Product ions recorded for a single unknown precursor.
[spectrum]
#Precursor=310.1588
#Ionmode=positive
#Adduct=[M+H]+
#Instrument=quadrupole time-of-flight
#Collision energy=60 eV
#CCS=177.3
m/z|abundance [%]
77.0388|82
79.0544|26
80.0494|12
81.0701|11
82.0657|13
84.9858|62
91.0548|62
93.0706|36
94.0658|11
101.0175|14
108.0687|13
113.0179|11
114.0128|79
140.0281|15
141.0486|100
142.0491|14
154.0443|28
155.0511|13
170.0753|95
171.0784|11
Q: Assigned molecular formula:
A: C15H23N3O2S
Q: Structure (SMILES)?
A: COC(=O)C1CC12CCN(c1nnc(C(C)(C)C)s1)CC2
